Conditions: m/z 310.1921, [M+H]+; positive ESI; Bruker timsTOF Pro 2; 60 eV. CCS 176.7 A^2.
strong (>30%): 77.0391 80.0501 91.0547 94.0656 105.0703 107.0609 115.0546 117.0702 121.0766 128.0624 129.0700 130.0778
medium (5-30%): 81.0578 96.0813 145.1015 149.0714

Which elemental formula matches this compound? C19H23N3O. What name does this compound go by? N-[(2-methyl-2,3-dihydro-1H-inden-2-yl)methyl]-4-(propan-2-yl)pyrimidine-5-carboxamide. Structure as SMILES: CC(C)c1ncncc1C(=O)NCC1(C)Cc2ccccc2C1.
